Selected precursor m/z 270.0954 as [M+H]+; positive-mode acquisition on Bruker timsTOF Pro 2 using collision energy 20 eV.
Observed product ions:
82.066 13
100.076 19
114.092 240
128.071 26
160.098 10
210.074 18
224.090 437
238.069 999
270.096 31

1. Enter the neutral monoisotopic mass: 269.0875
2. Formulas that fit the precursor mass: C13H16FNO2S (-1.7 ppm), C10H14F3NO4 (+2.3 ppm), C10H17F2NO3S (-5.9 ppm), C11H15F4NS (+7.4 ppm), C8H14ClF2N5O (+9.8 ppm); 21 CHNOPSFCl formulas within 10 ppm
3. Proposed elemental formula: C10H14F3NO4
4. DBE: 3
5. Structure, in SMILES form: COCC1(C(=O)O)CCCN1C(=O)CC(F)(F)F
